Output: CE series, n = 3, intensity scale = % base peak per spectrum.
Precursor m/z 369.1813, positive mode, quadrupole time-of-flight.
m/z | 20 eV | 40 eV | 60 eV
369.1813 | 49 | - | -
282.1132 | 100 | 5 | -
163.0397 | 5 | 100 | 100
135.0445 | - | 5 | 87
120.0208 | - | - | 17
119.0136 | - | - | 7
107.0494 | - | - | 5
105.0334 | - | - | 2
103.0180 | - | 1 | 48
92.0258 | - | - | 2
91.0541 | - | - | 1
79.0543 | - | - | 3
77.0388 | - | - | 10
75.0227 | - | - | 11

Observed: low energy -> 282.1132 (C17H16NO3+) base peak; high energy -> 163.0397 (C9H7O3+) base peak.
Which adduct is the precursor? [M+H]+. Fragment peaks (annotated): 282.1132 C17H16NO3+, 163.0397 C9H7O3+, 135.0445 C8H7O2+, 120.0208 C7H4O2+, 103.0180 C7H3O+, 77.0388 C6H5+, 75.0227 C6H3+. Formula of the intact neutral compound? C21H24N2O4. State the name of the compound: methyl 4-[({4-[(morpholin-4-yl)methyl]phenyl}methyl)carbamoyl]benzoate. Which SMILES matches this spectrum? COC(=O)c1ccc(C(=O)NCc2ccc(CN3CCOCC3)cc2)cc1.
